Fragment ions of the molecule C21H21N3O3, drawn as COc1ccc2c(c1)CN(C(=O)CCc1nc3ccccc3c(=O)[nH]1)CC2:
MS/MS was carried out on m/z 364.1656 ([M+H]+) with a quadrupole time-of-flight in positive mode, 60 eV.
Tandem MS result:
- dominant (30-100%): 173.072 [C10H9N2O+]
- intermediate (5-30%): 92.050 [C6H6N+]	120.045	130.066 [C9H8N+]	132.045 [C8H6NO+]	135.081 [C9H11O+]	155.061 [C10H7N2+]	201.066 [C11H9N2O2+]
Collision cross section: 193.3
